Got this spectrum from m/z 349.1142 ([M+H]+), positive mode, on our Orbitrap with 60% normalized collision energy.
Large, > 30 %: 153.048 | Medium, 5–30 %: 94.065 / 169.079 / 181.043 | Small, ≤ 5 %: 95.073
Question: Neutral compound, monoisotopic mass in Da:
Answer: 348.1079
Question: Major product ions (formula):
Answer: 181.043 C8H9N2OS+, 169.079 C8H13N2S+, 153.048 C7H9N2S+
Question: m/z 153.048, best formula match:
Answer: C7H9N2S+
Question: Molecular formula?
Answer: C16H20N4OS2
Question: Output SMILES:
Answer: Cc1cc(C)nc(SCC(=O)Nc2nc3c(s2)CC(C)CC3)n1
Question: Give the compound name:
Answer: 2-[(4,6-dimethyl-2-pyrimidinyl)sulfanyl]-N-(6-methyl-4,5,6,7-tetrahydro-1,3-benzothiazol-2-yl)acetamide
